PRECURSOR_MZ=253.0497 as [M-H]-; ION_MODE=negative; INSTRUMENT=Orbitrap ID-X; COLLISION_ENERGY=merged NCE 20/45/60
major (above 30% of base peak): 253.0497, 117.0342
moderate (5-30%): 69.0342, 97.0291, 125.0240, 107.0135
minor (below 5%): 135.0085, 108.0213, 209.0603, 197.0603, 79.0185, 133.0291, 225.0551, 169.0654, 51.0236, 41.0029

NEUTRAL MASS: 254.0579
CANDIDATE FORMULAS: C10H19ClOS2 (+1.5 ppm), C6H9F3N6S (+3.3 ppm), C15H10O4 (-3.7 ppm); 17 CHNOPSFCl formulas within 5 ppm
FORMULA: C15H10O4
GROUPS: phenol, benzene ring
SMILES: O=c1cc(-c2ccccc2O)oc2ccc(O)cc12
NAME: 6,2'-Dihydroxyflavone
